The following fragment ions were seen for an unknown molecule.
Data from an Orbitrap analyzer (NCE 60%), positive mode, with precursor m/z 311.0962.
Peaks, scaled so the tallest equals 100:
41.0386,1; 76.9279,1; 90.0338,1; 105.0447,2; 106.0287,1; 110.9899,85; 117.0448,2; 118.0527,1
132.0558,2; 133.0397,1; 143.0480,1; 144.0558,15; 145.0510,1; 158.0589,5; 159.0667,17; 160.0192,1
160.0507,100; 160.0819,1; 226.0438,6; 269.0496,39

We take [M+H]+, so the intact neutral weighs 311.0962 - 1.0073 = 310.0889 Da.
Exam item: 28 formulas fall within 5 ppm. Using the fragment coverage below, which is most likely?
C16H14N4OS +0.3 ppm, 99%
C8H16ClFN8S -0.6 ppm, 53%
C13H15FN4O2S -3.4 ppm, 83%
C13H12F2N4O3 +3.8 ppm, 55%
C16H14N4OS (+0.3 ppm, RDBE 12) gives the best fit to the product ions.
Which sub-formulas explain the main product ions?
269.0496 C13H9N4OS+, loss of propene (C3H6)
159.0667 C8H7N4+, loss of C8H8OS
158.0589 C8H6N4+, loss of C8H9OS
Which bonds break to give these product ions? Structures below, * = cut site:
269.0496 *n1cnc2ccc(-c3noc(-c4cccs4)n3)cc21
Name: 1-(PROPAN-2-YL)-6-[5-(THIOPHEN-2-YL)-1,2,4-OXADIAZOL-3-YL]-1H-1,3-BENZODIAZOLE; Formula: C16H14N4OS; SMILES: CC(C)n1cnc2ccc(-c3noc(-c4cccs4)n3)cc21
